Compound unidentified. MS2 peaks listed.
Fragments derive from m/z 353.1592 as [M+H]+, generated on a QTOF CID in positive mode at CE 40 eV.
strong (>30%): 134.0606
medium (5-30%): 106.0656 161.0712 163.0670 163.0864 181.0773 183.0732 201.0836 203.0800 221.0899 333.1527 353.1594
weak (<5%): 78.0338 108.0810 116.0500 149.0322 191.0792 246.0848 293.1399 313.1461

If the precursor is [M+H]+, then M = 353.1592 - 1.0073 = 352.1519 Da.
Elemental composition C17H19F3N4O (+2.4 ppm, RDBE 9), picked from 59 formulas within 10 ppm.
Interpretation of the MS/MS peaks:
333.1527 C17H19F2N4O+, loss of hydrogen fluoride (FH)
203.0800 C9H10F3N2+, loss of C8H10N2O
183.0732 C9H9F2N2+, loss of C8H11FN2O
163.0864 C9H11N2O+, loss of C8H9F3N2
163.0670 C9H8FN2+, loss of C8H12F2N2O
161.0712 C9H9N2O+, loss of C8H11F3N2
134.0606 C8H8NO+, loss of C9H12F3N3
116.0500 C8H6N+, loss of C9H14F3N3O
106.0656 C7H8N+, loss of C10H12F3N3O
Structural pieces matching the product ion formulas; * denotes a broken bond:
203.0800 *CC1CCc2nc(C(F)(F)F)cn2C1
163.0864 *CNC(=O)c1ccncc1CC
161.0712 *CNC(=O)c1ccncc1CC
134.0606 *C(=O)c1ccncc1CC
Top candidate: 3-ethyl-N-{[2-(trifluoromethyl)-5H,6H,7H,8H-imidazo[1,2-a]pyridin-6-yl]methyl}pyridine-4-carboxamide, C17H19F3N4O, SMILES CCc1cnccc1C(=O)NCC1CCc2nc(C(F)(F)F)cn2C1
